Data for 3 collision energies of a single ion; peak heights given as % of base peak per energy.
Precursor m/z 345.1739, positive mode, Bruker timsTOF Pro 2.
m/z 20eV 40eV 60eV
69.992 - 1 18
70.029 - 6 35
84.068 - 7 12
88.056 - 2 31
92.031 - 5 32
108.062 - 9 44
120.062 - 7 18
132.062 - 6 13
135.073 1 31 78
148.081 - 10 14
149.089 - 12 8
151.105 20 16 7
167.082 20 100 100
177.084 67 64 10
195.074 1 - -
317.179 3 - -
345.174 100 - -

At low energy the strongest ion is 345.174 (C15H23F2N4O3+), but at high energy 167.082 (C8H11N2O2+) outgrows it.
Adduct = [M+H]+
Fragments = 177.084 C7H11F2N2O+; 167.082 C8H11N2O2+; 151.105 C6H13F2N2+; 149.089 C6H11F2N2+; 148.081 C6H10F2N2+; 135.073 C5H9F2N2+; 132.062 C6H8F2N+; 120.062 C5H8F2N+
Formula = C15H22F2N4O3
Smiles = CC(C)(C)c1cc(NC(=O)C(=O)N2CCN(CC(F)F)CC2)no1
